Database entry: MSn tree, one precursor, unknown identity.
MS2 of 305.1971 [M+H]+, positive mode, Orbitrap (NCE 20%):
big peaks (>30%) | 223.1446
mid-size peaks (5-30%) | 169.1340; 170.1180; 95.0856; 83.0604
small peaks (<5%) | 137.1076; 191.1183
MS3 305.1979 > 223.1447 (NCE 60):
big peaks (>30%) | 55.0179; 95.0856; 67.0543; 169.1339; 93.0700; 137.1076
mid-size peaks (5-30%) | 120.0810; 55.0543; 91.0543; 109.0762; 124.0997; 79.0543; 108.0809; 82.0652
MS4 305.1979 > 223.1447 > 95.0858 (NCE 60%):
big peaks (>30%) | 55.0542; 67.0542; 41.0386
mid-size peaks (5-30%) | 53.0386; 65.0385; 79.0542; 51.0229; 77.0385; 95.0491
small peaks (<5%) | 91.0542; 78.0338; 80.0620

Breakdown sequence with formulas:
C16H25N4O2+ -(C4H6N2)-> C12H19N2O2+ -(C5H8N2O2)-> C7H11+
FORMULA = C16H24N4O2
SMILES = c1c(C)cnn1CCc1nc(C2(COC)CCCCC2)no1
